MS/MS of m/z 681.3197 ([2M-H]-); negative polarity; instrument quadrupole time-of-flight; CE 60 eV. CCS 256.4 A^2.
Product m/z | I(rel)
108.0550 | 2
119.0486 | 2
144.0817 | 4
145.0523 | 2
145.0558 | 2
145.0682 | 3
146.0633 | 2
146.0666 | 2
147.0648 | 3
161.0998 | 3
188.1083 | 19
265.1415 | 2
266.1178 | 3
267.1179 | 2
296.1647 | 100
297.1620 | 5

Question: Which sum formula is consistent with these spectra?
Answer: C20H23NO4
Question: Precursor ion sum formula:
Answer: C40H45N2O8-
Question: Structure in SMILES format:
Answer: COc1ccccc1C(C)NC(=O)CC(C)(C(=O)O)c1ccccc1
